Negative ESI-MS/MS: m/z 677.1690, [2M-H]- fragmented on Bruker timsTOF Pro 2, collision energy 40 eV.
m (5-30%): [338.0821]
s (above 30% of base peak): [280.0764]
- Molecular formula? C14H17N3O5S
- What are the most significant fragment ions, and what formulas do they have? 280.0764 C12H14N3O3S-
- Assigned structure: CC(C)n1ccc(NS(=O)(=O)c2ccc(OCC(=O)O)cc2)n1
